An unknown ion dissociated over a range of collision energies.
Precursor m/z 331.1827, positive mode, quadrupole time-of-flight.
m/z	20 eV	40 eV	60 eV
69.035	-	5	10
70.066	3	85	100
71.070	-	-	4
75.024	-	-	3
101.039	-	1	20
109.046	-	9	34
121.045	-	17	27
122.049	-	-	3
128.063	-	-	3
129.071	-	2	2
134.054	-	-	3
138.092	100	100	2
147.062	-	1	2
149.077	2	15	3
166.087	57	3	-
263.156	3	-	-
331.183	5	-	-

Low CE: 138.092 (C8H12NO+) most intense. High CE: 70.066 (C4H8N+) most intense.
Adduct: [M+H]+
Fragments: 166.087 C9H12NO2+; 149.077 C10H10F+; 138.092 C8H12NO+; 121.045 C8H6F+; 109.046 C7H6F+; 70.066 C4H8N+
Formula: C19H23FN2O2
Smiles: O=C(NCC1(c2ccc(F)cc2)CC1)C1CCCN1C(=O)C1CC1
